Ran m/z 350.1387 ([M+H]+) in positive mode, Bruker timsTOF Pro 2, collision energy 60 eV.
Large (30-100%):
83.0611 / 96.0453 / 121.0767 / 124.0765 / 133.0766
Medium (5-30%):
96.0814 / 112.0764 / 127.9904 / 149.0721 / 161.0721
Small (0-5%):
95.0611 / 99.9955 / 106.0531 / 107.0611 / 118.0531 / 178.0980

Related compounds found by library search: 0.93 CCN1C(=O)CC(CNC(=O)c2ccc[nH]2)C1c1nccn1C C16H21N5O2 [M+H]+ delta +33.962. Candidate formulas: C16H20ClN5O2 (+2.5 ppm), C16H22F3NO2S (-2.6 ppm), C21H20ClN3 (-9.0 ppm), C9H25FN5O4PS (-9.9 ppm); 72 CHNOPSFCl formulas within 10 ppm. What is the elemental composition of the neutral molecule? C16H20ClN5O2. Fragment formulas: 133.0766 C8H9N2+, 124.0765 C7H10NO+, 121.0767 C7H9N2+, 96.0453 C5H6NO+, 83.0611 C4H7N2+. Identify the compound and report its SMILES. CCN1C(=O)CC(CNC(=O)c2cc(Cl)c[nH]2)C1c1nccn1C.
